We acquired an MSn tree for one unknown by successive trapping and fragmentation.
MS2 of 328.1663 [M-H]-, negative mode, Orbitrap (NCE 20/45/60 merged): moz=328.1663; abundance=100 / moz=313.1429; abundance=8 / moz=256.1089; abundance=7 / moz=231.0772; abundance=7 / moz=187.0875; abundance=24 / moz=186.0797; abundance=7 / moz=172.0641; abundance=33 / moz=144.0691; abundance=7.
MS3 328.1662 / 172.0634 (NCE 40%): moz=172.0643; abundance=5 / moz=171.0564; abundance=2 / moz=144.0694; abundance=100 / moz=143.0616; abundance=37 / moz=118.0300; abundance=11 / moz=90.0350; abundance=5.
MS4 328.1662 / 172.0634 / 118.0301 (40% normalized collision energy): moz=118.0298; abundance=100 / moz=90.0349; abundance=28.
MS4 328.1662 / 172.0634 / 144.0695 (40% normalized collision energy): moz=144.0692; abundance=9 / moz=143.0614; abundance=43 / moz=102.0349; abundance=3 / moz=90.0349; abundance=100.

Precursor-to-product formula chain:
C18H22N3O3-, minus C8H14NO2 gives C10H8N2O-, minus CO gives C9H8N2-
{"formula": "C18H23N3O3", "smiles": "[nH]1c(-c2cccc(OC)c2)nc(C(=O)N2CCOCC2(C)C)c1C", "name": "4-[2-(3-methoxyphenyl)-5-methyl-1H-imidazole-4-carbonyl]-3,3-dimethylmorpholine"}
